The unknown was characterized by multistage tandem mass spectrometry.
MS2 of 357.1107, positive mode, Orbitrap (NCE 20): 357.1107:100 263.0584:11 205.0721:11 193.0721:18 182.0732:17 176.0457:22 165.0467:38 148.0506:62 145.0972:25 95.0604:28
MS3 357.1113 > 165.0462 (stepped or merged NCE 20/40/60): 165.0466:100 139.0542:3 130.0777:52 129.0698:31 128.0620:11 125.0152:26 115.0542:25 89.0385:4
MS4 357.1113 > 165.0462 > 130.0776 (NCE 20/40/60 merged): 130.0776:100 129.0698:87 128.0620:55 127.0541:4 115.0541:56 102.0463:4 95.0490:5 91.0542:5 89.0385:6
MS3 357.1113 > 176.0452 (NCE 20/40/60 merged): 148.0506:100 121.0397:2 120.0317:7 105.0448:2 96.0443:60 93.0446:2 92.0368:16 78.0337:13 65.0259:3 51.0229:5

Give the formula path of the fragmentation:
C18H18ClN4O2+ -(C8H8N4O2)-> C10H10Cl+ -(Cl)-> C10H10+
C18H18ClN4O2+ -(C10H12ClN)-> C8H6N3O2+
1. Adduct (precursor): [M+H]+
2. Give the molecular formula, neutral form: C18H17ClN4O2
3. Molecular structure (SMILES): O=C(Cn1nc2ccccn2c1=O)N1CCCC1c1ccccc1Cl
